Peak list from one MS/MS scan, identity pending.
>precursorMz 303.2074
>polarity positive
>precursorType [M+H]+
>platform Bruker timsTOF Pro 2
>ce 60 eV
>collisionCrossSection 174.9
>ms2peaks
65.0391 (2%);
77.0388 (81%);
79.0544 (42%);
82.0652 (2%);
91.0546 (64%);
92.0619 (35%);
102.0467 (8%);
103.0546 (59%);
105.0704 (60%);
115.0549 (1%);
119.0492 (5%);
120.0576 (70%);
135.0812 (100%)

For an [M+H]+ ion, the uncharged species has mass 303.2074 - 1.0073 = 302.2001 Da.
The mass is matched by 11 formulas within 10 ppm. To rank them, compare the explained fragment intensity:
C18H26N2O2 +2.3 ppm, 93%
C11H23FN8O +7.4 ppm, 88%
C13H24F2N6 -9.7 ppm, 55%
C11H26N8S 0.0 ppm, 47%
With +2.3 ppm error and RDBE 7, C18H26N2O2 fits the fragments better than the alternatives.
Main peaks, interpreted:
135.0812 C9H11O+, loss of C9H16N2O
120.0576 C8H8O+, loss of C10H19N2O
105.0704 C8H9+, loss of C10H18N2O2
91.0546 C7H7+, loss of C11H20N2O2; benzyl/tropylium
77.0388 C6H5+, loss of C12H22N2O2; phenyl
For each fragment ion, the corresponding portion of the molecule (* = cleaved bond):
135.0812 *Cc1ccc(C)c(OC)c1
120.0576 *c1ccc(C)c(OC)c1
105.0704 *Cc1ccc(C)c(*)c1
91.0546 *c1ccc(C)c(*)c1
The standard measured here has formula C18H26N2O2 and structure COc1cc(CN2CCC(NC(=O)C3CC3)CC2)ccc1C.
